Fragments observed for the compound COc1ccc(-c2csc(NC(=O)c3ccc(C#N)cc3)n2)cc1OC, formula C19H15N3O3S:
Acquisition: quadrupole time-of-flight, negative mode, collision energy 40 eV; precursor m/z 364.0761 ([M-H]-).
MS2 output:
(102.0354 3%) / (146.0248 8%) / (170.0364 48%) / (202.9914 3%) / (203.9995 3%) / (219.0234 11%) / (230.9872 4%) / (273.0548 3%) / (301.0494 11%) / (306.0342 70%) / (307.0173 3%) / (320.0503 13%) / (334.0297 100%) / (348.0456 27%)
Ion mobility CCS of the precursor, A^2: 194.0
